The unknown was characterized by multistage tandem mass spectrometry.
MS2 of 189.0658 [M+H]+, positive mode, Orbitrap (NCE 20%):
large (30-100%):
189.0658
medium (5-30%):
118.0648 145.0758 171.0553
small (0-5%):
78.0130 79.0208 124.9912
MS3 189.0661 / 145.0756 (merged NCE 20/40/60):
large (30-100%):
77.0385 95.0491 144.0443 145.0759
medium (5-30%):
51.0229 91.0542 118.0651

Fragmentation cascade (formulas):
C10H9N2O2+, minus CO2 gives C9H9N2+
What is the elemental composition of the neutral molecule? C10H8N2O2
Compound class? Organoheterocyclic compounds / Azoles
Structure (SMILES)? O=C(O)c1cnn(-c2ccccc2)c1
